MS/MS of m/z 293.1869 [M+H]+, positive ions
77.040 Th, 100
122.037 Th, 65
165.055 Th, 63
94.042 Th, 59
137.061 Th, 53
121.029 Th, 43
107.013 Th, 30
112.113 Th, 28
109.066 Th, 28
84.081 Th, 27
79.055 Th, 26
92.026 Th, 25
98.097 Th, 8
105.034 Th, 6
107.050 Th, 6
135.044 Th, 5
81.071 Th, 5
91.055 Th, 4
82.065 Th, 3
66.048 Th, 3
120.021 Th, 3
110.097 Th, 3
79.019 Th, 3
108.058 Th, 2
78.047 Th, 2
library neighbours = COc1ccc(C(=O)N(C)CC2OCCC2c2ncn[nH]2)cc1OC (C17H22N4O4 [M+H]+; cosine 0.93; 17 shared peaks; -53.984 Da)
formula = C16H24N2O3
fragments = 165.055 C9H9O3+, 137.061 C8H9O2+, 122.037 C7H6O2+, 94.042 C6H6O+, 77.040 C6H5+
diagnostic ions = 77.040 = phenyl
smiles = CCN1CCCC1CNC(=O)c1ccc(OC)c(OC)c1
instrument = Bruker timsTOF Pro 2
collision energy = 60 eV
ccs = 172.3
